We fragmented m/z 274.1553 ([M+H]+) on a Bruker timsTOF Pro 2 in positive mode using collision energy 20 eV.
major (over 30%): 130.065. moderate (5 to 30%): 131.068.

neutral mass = 273.1477
formula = C15H19N3O2
fragments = 130.065 C9H8N+
smiles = CC1OCCN(Cc2cccc3cc[nH]c23)C1C(N)=O
name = (2R,3S)-4-[(1H-indol-7-yl)methyl]-2-methylmorpholine-3-carboxamide
